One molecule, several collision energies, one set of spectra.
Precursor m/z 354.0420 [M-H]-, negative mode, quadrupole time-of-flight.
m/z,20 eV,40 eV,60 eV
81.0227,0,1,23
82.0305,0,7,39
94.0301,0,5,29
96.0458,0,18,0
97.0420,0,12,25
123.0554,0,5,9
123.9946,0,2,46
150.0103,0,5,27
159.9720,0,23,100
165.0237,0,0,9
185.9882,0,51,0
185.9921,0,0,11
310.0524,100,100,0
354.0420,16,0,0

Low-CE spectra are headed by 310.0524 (C14H14Cl2N3O-); high-CE spectra are headed by 159.9720 (C6H4Cl2N-).
Key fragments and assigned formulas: 310.0524 C14H14Cl2N3O-; 185.9882 C8H6Cl2N-; 159.9720 C6H4Cl2N-; 150.0103 C8H5ClN-; 123.9946 C6H3ClN-; 97.0420 C4H5N2O-; 94.0301 C5H4NO-; 82.0305 C4H4NO-
Formula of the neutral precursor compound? C15H15Cl2N3O3
Propose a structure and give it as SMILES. O=C(O)c1coc(CN2CCN(c3ccc(Cl)cc3Cl)CC2)n1
